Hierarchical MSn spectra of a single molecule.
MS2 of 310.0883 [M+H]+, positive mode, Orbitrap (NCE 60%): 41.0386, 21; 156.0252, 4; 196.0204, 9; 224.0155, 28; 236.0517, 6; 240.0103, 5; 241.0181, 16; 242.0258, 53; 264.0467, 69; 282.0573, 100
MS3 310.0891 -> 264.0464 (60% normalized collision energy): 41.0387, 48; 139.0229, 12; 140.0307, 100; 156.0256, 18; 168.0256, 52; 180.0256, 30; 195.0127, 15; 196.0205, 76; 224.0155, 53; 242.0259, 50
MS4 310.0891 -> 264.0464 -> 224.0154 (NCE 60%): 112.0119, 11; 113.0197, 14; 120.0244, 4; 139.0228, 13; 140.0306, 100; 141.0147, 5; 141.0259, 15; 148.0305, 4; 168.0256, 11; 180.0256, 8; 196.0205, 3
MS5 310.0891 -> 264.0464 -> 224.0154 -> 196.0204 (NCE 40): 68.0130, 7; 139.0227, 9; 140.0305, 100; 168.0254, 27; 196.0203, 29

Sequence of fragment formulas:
C15H14F2NO4+ -(C2H6O)-> C13H8F2NO3+ -(C3H4)-> C10H4F2NO3+ -(CO)-> C9H4F2NO2+
{"formula": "C15H13F2NO4", "smiles": "CCOC(=O)c1cn2c3c(c(F)c(F)cc3c1=O)OCC2C"}
